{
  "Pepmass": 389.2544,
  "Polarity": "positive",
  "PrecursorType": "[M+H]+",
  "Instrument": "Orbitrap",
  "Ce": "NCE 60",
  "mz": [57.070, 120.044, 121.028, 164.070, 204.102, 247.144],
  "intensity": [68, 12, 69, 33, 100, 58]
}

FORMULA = C21H32N4O3
PRECURSOR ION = C21H33N4O3+
FRAGMENTS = 247.144 C14H19N2O2+, 204.102 C12H14NO2+, 120.044 C7H6NO+, 57.070 C4H9+
RDBE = 8
GROUPS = amide, urea, benzene ring
SMILES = CC(C)(C)C(=O)Nc1ccc(C(=O)NCCNC(=O)NC2CCCCC2)cc1
